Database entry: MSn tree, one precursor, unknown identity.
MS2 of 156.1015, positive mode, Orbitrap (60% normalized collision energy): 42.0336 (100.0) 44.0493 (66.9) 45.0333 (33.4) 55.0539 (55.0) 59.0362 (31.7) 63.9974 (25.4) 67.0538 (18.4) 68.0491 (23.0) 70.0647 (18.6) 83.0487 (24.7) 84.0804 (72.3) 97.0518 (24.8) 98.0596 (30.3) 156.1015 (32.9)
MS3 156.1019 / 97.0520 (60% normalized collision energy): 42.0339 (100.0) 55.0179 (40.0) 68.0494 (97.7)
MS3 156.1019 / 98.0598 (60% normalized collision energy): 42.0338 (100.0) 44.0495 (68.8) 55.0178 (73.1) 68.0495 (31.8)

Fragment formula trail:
C8H14NO2+, minus C3H7O gives C5H7NO+
C8H14NO2+, minus C3H6O gives C5H8NO+
Adduct: [M+H]+
Formula: C8H13NO2
Class: Organoheterocyclic compounds > Oxazinanes > Morpholines
Name: Scopine
Smiles: C12OC1C1CC(O)CC2N1C
